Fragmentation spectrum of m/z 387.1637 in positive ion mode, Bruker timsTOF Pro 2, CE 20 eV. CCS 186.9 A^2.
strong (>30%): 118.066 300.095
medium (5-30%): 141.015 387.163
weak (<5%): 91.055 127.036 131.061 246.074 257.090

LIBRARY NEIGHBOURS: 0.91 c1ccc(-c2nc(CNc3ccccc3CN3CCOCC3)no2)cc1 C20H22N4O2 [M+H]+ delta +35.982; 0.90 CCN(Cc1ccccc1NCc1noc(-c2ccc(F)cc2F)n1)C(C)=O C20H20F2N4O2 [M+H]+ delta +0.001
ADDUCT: [M+H]+
NEUTRAL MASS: 386.1554
FORMULA: C20H20F2N4O2
FRAGMENTS: 300.095 C16H12F2N3O+
DIAGNOSTIC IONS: 91.055 = benzyl/tropylium
GROUPS: tertiary amine; aniline nitrogen; benzene ring; morpholine; aryl fluoride
SMILES: c1cccc(NCc2noc(-c3ccc(F)cc3F)n2)c1CN1CCOCC1
